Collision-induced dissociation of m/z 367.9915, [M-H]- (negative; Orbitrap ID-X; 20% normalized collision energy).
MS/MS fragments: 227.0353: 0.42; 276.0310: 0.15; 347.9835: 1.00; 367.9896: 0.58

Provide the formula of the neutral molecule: C14H7Cl2F2N5O
What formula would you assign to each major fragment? 347.9835 C14H5Cl2FN5O-, 276.0310 C14H3FN5O-
Functional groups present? aniline nitrogen; benzene ring; pyrimidine; aryl fluoride; aryl chloride
Predicted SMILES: O=c1c(Cl)c(Cl)cnn1-c1cc(Nc2c(F)cccc2F)ncn1
